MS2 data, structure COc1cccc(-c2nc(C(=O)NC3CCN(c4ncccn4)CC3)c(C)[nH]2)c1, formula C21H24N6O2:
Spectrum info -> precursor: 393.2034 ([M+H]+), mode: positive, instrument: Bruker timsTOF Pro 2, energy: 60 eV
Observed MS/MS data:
Strong (>30%): 108.056, 134.072, 160.077, 200.059, 215.082
Medium (5-30%): 79.029, 106.041, 133.065, 134.061, 144.069, 146.060, 162.104, 172.065, 174.056, 187.087, 233.092
Ion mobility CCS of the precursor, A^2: 205.7
